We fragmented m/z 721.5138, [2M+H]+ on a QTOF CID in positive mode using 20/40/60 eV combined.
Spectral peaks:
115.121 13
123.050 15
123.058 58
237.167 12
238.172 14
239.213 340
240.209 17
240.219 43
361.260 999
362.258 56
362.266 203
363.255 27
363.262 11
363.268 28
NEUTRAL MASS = 360.2525
FORMULA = C20H32N4O2
PRECURSOR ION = C40H65N8O4+
FRAGMENTS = 361.260 C20H33N4O2+, 239.213 C14H27N2O+
GROUPS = amide, pyrrolidine, imidazole
SMILES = CC1CN(C(=O)CCc2c[nH]cn2)CC1CNC(=O)CC1CCCCC1
